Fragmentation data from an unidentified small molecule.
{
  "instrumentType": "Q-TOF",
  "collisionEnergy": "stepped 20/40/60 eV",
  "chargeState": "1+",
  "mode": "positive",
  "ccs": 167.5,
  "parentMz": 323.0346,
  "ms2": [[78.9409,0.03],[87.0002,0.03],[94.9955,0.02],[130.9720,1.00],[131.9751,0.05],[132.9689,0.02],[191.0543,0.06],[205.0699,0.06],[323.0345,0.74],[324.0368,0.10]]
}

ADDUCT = [M+H]+
FORMULA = C11H10ClF3N4S
GROUPS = tertiary amine; thiophene; trifluoromethyl; aryl chloride
SMILES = FC(F)(F)c1nnc2n1CCN(Cc1cc(Cl)cs1)C2
NAME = 7-[(4-chlorothiophen-2-yl)methyl]-3-(trifluoromethyl)-5H,6H,7H,8H-[1,2,4]triazolo[4,3-a]pyrazine
